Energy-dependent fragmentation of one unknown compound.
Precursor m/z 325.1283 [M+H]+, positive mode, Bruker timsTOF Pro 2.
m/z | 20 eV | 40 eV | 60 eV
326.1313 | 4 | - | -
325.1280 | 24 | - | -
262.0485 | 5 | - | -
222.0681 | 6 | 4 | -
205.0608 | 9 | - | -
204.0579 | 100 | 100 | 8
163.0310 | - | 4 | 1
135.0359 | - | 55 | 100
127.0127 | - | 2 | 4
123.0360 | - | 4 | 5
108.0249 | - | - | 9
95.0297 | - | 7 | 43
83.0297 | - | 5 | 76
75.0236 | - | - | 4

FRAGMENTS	204.0579 C10H7FN3O+, 95.0297 C6H4F+, 83.0297 C5H4F+
FORMULA	C15H15F3N4O
SMILES	Cc1nc(C(=O)N(CC(F)F)C2CC2)nn1-c1ccc(F)cc1
